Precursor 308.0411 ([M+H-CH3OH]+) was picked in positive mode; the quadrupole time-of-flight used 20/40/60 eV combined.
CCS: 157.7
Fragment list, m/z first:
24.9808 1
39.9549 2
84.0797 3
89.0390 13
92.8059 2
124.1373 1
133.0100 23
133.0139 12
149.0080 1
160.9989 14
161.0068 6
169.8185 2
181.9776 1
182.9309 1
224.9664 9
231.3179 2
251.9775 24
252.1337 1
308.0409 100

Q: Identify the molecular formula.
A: C15H17NO4S2
Q: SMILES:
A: COC(=O)c1sc2ccccc2c1S(=O)(=O)N1CCCCC1
Q: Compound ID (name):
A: methyl 3-(piperidine-1-sulfonyl)-1-benzothiophene-2-carboxylate
